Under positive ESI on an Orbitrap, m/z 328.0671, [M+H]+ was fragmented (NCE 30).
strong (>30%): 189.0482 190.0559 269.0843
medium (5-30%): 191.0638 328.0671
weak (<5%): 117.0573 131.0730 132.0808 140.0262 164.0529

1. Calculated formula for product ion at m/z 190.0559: C10H10N2S+
2. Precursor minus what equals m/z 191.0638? C7H4ClN
3. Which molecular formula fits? C17H14ClN3S
4. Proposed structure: c1sc(=NN=Cc2ccccc2Cl)n(-c2ccccc2)c1C
